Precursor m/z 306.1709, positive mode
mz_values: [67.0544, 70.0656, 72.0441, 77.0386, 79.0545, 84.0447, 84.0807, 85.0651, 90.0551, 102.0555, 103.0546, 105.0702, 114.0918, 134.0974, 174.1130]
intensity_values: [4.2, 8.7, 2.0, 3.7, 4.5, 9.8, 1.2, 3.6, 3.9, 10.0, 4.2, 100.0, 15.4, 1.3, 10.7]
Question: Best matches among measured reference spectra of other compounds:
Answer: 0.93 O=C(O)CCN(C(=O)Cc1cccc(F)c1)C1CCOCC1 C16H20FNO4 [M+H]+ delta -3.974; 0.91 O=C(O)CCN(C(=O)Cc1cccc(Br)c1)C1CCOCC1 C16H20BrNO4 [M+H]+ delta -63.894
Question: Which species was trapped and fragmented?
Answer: [M+H]+
Question: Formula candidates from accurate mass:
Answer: C14H24FNO5 (-0.7 ppm), C17H23NO4 (+3.0 ppm), C15H20FN5O (-5.1 ppm), C12H23F4NO3 (+7.3 ppm); 18 CHNOPSFCl formulas within 10 ppm
Question: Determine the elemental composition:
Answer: C17H23NO4
Question: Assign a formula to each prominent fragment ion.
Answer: 174.1130 C8H16NO3+; 114.0918 C6H12NO+; 105.0702 C8H9+; 102.0555 C4H8NO2+; 84.0447 C4H6NO+; 79.0545 C6H7+; 70.0656 C4H8N+; 67.0544 C5H7+
Question: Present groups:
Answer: carboxylic acid; amide; benzene ring
Question: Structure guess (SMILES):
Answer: O=C(O)CCN(C(=O)Cc1ccccc1C)C1CCOCC1
Question: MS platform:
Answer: Bruker timsTOF Pro 2
Question: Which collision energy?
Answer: 40 eV
Question: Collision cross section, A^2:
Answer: 168.5
